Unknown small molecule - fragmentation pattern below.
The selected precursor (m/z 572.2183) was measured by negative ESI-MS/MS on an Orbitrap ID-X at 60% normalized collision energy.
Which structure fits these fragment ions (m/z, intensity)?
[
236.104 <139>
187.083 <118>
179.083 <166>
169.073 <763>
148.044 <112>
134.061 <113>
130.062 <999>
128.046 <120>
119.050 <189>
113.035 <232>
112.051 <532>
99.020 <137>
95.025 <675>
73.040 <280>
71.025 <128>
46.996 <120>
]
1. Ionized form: [M-H]-
2. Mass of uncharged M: 573.2257
3. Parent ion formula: C27H34N5O7S-
4. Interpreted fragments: 169.073 C6H9N4O2-; 130.062 C4H8N3O2-; 112.051 C4H6N3O-; 95.025 C4H3N2O-; 73.040 C2H5N2O-
5. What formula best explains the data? C27H35N5O7S
6. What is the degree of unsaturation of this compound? 13
7. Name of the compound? MET-enkephalin
8. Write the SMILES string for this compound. CSCCC(NC(=O)C(Cc1ccccc1)NC(=O)CNC(=O)CNC(=O)C(N)Cc1ccc(O)cc1)C(=O)O
9. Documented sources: Mytilus edulis
